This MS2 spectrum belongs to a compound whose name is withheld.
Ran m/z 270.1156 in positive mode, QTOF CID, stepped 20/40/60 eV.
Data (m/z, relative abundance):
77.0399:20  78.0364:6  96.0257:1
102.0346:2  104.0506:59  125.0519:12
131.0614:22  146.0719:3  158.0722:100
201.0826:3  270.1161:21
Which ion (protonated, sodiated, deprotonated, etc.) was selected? [M+H]+. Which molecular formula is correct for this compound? C14H12FN5. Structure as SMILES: Fc1cccnc1NCc1ccc(-n2cncn2)cc1.
